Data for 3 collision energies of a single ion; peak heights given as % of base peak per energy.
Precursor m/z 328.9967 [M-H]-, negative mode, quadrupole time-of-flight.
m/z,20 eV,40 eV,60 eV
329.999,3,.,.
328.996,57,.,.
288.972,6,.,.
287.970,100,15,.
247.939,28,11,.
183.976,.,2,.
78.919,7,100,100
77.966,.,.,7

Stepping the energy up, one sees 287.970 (C10H11BrNO2S-) lose its lead to 78.919 (Br-).
fragments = 287.970 C10H11BrNO2S-; 247.939 C7H7BrNO2S-; 78.919 Br-
formula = C12H15BrN2O2S
name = 2-bromo-N-(1-cyanobutan-2-yl)-3-methylbenzene-1-sulfonamide
smiles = CCC(CC#N)NS(=O)(=O)c1cccc(C)c1Br
